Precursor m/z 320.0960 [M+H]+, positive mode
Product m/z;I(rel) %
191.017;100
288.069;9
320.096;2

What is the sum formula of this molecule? C16H17NO4S. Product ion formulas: 288.069 C15H14NO3S+, 191.017 C10H7O2S+. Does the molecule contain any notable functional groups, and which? ester, amide, methoxy, benzene ring, thiophene. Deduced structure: COC(=O)CC1(NC(=O)c2cc3ccc(OC)cc3s2)CC1. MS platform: Bruker timsTOF Pro 2. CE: 20 eV. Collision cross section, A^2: 174.8.
